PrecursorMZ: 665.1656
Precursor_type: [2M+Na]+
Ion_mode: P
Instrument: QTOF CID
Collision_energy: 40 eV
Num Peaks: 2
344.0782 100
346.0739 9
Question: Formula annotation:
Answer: C15H16ClN3O3
